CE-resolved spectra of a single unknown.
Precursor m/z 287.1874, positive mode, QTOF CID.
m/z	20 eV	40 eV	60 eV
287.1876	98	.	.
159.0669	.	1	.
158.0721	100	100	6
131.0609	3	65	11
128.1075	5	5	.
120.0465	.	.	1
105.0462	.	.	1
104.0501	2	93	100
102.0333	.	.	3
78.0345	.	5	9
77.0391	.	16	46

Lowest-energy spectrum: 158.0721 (C9H8N3+) on top. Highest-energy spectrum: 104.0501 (C7H6N+) on top.
ADDUCT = [M+H]+
FRAGMENTS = 158.0721 C9H8N3+, 104.0501 C7H6N+, 77.0391 C6H5+
FORMULA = C16H22N4O
SMILES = c1cc(CN2CCCCC(CO)C2)ccc1-n1cncn1
